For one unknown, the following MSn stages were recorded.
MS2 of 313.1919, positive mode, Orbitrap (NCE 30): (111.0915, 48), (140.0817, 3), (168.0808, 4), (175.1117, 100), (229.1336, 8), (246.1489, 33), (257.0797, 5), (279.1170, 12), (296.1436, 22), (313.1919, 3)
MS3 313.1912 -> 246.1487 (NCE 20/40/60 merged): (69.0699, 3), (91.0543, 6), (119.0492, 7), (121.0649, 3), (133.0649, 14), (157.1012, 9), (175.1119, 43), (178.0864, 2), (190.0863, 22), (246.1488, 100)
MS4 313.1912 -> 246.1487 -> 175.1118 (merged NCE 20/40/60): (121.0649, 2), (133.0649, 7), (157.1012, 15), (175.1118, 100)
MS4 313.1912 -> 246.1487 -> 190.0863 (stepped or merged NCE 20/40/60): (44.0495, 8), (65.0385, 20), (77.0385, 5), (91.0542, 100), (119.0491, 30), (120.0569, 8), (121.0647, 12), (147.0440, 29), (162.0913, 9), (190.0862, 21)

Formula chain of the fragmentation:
C19H25N2O2+ -(C4H5N)-> C15H20NO2+ -(C3H5NO)-> C12H15O+
C19H25N2O2+ -(C4H5N)-> C15H20NO2+ -(C4H8)-> C11H12NO2+
ADDUCT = [M+H]+
FORMULA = C19H24N2O2
SMILES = CC1(C)CCc2cc(CC(=O)NCCn3cccc3)ccc2O1
